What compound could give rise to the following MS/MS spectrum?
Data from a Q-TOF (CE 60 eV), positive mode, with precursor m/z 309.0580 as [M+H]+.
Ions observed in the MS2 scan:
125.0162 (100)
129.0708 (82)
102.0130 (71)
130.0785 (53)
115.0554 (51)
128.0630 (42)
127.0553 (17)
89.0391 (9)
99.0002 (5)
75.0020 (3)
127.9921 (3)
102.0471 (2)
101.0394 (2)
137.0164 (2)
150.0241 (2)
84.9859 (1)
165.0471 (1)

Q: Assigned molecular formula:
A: C13H13ClN4OS
Q: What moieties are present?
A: urea, benzene ring, aryl chloride
Q: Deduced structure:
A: O=C(Nc1nncs1)NC(c1ccc(Cl)cc1)C1CC1
